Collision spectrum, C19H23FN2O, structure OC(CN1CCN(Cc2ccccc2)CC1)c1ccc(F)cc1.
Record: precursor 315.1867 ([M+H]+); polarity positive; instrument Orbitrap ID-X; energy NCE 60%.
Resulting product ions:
strong (>30%): 91.0539 [C7H7+]
medium (5-30%): 97.0757 [C5H9N2+] 123.0602 [C8H8F+] 164.0870 [C10H11FN+]
weak (<5%): 56.0493 [C3H6N+] 65.0382 [C5H5+] 83.0600 [C4H7N2+] 99.0913 [C5H11N2+] 103.0539 [C8H7+] 162.0714 [C10H9FN+] 206.1218 [C12H15FN2+]
